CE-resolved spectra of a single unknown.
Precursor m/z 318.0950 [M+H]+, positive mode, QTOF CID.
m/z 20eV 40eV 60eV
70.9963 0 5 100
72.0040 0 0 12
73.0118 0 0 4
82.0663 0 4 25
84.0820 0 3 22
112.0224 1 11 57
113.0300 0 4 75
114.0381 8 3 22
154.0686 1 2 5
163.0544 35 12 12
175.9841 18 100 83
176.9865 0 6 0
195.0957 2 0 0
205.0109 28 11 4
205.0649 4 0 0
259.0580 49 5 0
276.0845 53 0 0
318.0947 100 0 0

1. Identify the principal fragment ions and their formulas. 276.0845 C10H18N3O2S2+, 259.0580 C10H15N2O2S2+, 205.0109 C6H9N2O2S2+, 175.9841 C5H6NO2S2+, 163.0544 C5H11N2O2S+, 114.0381 C5H8NS+, 113.0300 C5H7NS+, 112.0224 C5H6NS+
2. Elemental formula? C12H19N3O3S2
3. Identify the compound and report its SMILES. CC(=O)NC1CCN(S(=O)(=O)c2sc(C)nc2C)CC1
